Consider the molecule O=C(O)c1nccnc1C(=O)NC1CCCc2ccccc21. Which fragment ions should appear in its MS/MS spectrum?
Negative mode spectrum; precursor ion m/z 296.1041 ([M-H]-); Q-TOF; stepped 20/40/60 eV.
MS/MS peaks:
79.0302 0.09 C4H3N2-, 91.0554 0.08 C7H7-, 122.0360 0.35 C5H4N3O-, 144.0820 0.08 C10H10N-, 172.0769 0.05 C11H10NO-, 252.1142 1.00 C15H14N3O-, 296.1048 0.04 C16H14N3O3-
